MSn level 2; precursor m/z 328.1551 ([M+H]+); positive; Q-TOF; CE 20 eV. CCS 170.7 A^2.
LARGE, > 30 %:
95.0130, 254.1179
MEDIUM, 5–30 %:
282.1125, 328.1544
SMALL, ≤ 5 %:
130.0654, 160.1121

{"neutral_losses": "C2H6O (ethanol) to 282.1125", "formula": "C19H21NO4", "groups": "ester; amide; benzene ring; furan", "name": "ethyl 2-[N-cyclopropyl-1-(furan-3-yl)formamido]-3-phenylpropanoate", "smiles": "CCOC(=O)C(Cc1ccccc1)N(C(=O)c1ccoc1)C1CC1"}
